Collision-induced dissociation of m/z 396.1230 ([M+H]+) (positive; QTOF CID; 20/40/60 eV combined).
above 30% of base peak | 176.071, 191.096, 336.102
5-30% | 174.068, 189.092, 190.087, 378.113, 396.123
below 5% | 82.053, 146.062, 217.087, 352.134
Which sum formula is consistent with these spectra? C17H21N3O6S
Elucidated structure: COc1cc2c(cc1OC)C(CC(=O)O)N(S(=O)(=O)c1ccnn1C)CC2
What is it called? 2-{6,7-dimethoxy-2-[(1-methyl-1H-pyrazol-5-yl)sulfonyl]-1,2,3,4-tetrahydroisoquinolin-1-yl}acetic acid
